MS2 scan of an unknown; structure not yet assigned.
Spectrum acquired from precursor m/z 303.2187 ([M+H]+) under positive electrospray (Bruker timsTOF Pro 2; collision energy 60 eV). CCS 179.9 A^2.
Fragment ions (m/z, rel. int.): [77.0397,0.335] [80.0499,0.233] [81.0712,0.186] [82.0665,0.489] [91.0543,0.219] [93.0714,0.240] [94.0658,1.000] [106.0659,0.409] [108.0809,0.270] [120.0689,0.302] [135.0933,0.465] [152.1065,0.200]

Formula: C17H26N4O
Smiles: C1CNCCC1C1CC1C(=O)NCc1cccc(N(C)C)n1
